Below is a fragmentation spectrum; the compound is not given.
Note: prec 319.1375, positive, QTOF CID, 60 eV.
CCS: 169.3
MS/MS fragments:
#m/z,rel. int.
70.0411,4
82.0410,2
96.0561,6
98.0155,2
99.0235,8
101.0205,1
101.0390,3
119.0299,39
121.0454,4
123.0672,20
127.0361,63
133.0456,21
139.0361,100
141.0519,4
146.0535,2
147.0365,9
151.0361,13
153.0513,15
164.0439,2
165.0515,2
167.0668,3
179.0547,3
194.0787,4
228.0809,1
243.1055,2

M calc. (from [M+H]+): 319.1375 - 1.0073 = 318.1302 Da
Within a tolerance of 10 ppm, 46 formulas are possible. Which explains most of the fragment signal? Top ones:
C13H17F3N4O2 -0.4 ppm, 94%
C14H21F2N2O2P -2.0 ppm, 88%
C16H16F2N4O +3.2 ppm, 100%
C13H20F2N4OS -7.4 ppm, 94%
C9H13F3N10 +8.0 ppm, 98%
C16H16F2N4O and C9H13F3N10 tie on the fragments. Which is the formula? C16H16F2N4O (+3.2 ppm, RDBE 10).
Product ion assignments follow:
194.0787 C11H10F2N+, loss of C5H7N3O
167.0668 C10H9F2+, loss of C6H8N4O
153.0513 C9H7F2+, loss of C7H10N4O
151.0361 C9H5F2+, loss of C7H12N4O
141.0519 C8H7F2+, loss of C8H10N4O
139.0361 C8H5F2+, loss of C8H12N4O
127.0361 C7H5F2+, loss of C9H12N4O
96.0561 C4H6N3+, loss of C12H11F2NO
70.0411 C2H4N3+, loss of C14H13F2NO
The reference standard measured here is 7-[1-(2,4-difluorophenyl)cyclobutanecarbonyl]-5H,6H,7H,8H-[1,2,4]triazolo[1,5-a]pyrazine, C16H16F2N4O, O=C(N1CCn2ncnc2C1)C1(c2ccc(F)cc2F)CCC1.
